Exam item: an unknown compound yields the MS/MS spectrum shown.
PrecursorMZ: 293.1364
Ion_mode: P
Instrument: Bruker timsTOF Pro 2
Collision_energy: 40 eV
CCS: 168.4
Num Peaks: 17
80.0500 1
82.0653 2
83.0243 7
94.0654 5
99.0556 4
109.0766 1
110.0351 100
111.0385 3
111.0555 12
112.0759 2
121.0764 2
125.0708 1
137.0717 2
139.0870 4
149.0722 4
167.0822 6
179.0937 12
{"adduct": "[M+H]+", "formula": "C12H16N6O3", "smiles": "Cn1cc(OC2COCC2NC(=O)c2cnn(C)n2)cn1"}
